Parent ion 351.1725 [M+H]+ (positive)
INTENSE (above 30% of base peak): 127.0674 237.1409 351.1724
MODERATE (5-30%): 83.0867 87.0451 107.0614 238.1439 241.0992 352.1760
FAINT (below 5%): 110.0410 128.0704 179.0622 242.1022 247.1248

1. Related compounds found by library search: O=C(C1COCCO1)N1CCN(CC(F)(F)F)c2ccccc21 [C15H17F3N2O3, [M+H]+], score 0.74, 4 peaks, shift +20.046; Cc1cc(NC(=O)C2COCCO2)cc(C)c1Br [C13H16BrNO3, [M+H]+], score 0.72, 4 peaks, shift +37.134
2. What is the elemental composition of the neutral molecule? C18H23FN2O4
3. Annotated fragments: 241.0992 C11H14FN2O3+, 237.1409 C13H18FN2O+, 127.0674 C6H8FN2+, 87.0451 C4H7O2+, 83.0867 C6H11+
4. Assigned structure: O=C(Nc1cc(NC(=O)C2COCCO2)ccc1F)C1CCCCC1
5. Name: N-(3-cyclohexaneamido-4-fluorophenyl)-1,4-dioxane-2-carboxamide
6. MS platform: Bruker timsTOF Pro 2
7. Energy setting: 20/40/60 eV combined
8. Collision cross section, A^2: 189.4
